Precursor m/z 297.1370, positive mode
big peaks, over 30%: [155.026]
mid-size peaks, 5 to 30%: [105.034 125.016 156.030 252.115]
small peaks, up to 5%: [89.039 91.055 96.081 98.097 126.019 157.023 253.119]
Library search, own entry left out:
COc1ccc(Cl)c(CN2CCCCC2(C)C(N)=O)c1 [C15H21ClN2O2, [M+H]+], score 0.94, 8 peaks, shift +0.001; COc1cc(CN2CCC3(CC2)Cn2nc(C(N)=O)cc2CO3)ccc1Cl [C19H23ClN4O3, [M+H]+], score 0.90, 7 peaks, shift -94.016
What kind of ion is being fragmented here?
[M+H]+
Which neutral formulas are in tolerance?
C15H21ClN2O2 (+1.9 ppm), C16H16N4O2 (+8.1 ppm), C12H25ClN2O2S (-9.5 ppm); 29 CHNOPSFCl formulas within 10 ppm
State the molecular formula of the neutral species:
C15H21ClN2O2
What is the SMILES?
COc1cccc(CN2CCCCC2(C)C(N)=O)c1Cl
Proposed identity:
1-[(2-chloro-3-methoxyphenyl)methyl]-2-methylpiperidine-2-carboxamide
MS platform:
Bruker timsTOF Pro 2
CE:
40 eV
CCS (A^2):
166.0
